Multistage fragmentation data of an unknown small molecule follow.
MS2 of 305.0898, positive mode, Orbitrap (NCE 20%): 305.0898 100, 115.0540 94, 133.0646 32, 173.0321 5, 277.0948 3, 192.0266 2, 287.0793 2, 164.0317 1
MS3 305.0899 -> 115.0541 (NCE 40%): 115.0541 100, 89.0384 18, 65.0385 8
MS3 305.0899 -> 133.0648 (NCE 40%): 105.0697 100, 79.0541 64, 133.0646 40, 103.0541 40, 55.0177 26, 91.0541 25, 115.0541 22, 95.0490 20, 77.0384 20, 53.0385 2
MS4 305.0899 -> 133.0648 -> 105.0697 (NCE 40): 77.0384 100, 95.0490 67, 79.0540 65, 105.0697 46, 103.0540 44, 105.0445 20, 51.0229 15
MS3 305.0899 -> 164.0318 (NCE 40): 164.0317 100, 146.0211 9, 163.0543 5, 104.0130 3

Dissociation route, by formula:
C16H12F3N2O+ -(C7H5F3N2O)-> C9H7+
C16H12F3N2O+ -(C7H3F3N2)-> C9H9O+ -(CO)-> C8H9+
Adduct	[M+H]+
Formula	C16H11F3N2O
Smiles	FC(F)(F)c1ccc(C2=NC3c4ccccc4CC3O2)nc1
